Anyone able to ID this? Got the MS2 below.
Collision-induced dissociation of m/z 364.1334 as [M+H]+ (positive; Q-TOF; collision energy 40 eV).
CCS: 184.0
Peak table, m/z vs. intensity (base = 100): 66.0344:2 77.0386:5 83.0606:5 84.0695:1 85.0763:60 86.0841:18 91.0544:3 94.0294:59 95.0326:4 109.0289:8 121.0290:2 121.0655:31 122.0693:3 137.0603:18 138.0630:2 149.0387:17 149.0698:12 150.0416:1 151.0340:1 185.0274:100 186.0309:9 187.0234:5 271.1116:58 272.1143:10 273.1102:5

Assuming [M+H]+, subtracting the adduct gives 364.1334 - 1.0073 = 363.1261 Da for the neutral.
Taking C17H21N3O4S from the 94 candidates at 10 ppm (+2.3 ppm error, RDBE 9).
Subformula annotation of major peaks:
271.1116 C12H19N2O3S+, loss of C5H3NO
185.0274 C8H9O3S+, loss of C9H13N3O
149.0698 C8H9N2O+, loss of C9H13NO3S
121.0655 C8H9O+, loss of C9H13N3O3S
94.0294 C5H4NO+, loss of C12H18N2O3S
86.0841 C4H10N2+, loss of C13H12NO4S
85.0763 C4H9N2+, loss of C13H13NO4S
83.0606 C4H7N2+, loss of C13H15NO4S
77.0386 C6H5+, loss of C11H17N3O4S; phenyl
Proposed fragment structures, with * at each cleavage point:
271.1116 *N1CCN(S(=O)(=O)c2ccc(OCC)cc2)CC1
185.0274 *S(=O)(=O)c1ccc(OCC)cc1
121.0655 *c1ccc(OCC)cc1
94.0294 *C(=O)c1ccc[nH]1
So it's CCOc1ccc(S(=O)(=O)N2CCN(C(=O)c3ccc[nH]3)CC2)cc1, which fits C17H21N3O4S.
